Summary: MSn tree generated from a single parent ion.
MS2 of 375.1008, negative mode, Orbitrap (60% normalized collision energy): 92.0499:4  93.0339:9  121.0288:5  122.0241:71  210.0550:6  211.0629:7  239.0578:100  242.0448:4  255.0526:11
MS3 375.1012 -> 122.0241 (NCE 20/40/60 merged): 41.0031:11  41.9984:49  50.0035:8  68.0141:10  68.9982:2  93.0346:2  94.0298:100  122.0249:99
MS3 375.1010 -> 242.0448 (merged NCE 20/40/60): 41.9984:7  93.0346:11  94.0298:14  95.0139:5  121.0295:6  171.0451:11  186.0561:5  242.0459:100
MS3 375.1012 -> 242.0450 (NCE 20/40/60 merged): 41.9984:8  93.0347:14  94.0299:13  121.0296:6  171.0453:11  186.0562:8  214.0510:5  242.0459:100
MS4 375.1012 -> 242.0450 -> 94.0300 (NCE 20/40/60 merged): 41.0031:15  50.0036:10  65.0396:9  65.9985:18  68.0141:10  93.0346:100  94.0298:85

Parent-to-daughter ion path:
C18H19N2O5S- -(C12H15NO3S)-> C6H4NO2-
{"adduct": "[M-H]-", "formula": "C18H20N2O5S", "smiles": "CCN(CC)S(=O)(=O)c1ccc(NC(=O)c2ccc3c(c2)OCO3)cc1"}
